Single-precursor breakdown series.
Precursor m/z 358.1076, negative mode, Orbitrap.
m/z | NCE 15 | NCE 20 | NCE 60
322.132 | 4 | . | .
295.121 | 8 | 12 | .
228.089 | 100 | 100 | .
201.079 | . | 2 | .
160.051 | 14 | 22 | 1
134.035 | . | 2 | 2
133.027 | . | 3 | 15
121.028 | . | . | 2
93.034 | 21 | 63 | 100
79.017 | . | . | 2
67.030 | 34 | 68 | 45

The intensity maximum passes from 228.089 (C11H10N5O-) at low energy to 93.034 (C6H5O-) at high energy.
Ion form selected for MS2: [M+Cl]-
Fragment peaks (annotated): 295.121 C16H15N4O2-; 228.089 C11H10N5O-; 160.051 C8H6N3O-; 93.034 C6H5O-; 67.030 C3H3N2-
Molecular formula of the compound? C17H17N5O2
Structure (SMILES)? N#Cc1nc(COc2ccccc2)oc1NCCCn1ccnc1
